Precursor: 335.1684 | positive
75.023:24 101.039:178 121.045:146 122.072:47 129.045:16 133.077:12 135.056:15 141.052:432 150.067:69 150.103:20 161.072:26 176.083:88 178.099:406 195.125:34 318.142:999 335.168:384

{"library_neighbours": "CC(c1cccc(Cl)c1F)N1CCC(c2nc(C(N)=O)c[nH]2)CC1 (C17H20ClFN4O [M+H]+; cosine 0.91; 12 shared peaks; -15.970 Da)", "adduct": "[M+H]+", "candidate_formulas": "C17H20F2N4O (+1.8 ppm), C19H26O3S (+2.6 ppm), C12H20F6N4 (+5.7 ppm), C19H23FO4 (+9.2 ppm), C16H28Cl2N2O (+9.7 ppm); 39 CHNOPSFCl formulas within 10 ppm", "formula": "C17H20F2N4O", "smiles": "c1ccc(F)c(C(C)N2CCC(c3nc(C(N)=O)c[nH]3)CC2)c1F", "name": "2-{1-[1-(2,6-difluorophenyl)ethyl]piperidin-4-yl}-1H-imidazole-4-carboxamide", "instrument": "Bruker timsTOF Pro 2", "collision_energy": "stepped 20/40/60 eV", "ccs": "175.9"}
